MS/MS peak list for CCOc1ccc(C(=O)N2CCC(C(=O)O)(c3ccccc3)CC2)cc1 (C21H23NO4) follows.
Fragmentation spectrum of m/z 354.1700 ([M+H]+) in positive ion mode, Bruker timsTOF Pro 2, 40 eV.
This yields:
* 93.0336 -> 8
* 121.0288 -> 100
* 149.0602 -> 90
